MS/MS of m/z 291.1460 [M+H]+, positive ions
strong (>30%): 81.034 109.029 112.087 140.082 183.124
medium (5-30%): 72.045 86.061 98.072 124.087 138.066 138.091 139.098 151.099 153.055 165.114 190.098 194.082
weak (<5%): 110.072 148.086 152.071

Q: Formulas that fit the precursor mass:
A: C14H18N4O3 (+2.9 ppm), C12H15FN8 (-5.7 ppm), C11H22N4O3S (-8.7 ppm); 19 CHNOPSFCl formulas within 10 ppm
Q: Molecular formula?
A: C14H18N4O3
Q: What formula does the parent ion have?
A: C14H19N4O3+
Q: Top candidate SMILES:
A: CCc1n[nH]c(C2CN(C(=O)Cc3ccoc3)CCO2)n1
Q: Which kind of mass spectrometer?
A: Bruker timsTOF Pro 2
Q: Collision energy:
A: 40 eV
Q: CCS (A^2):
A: 162.7
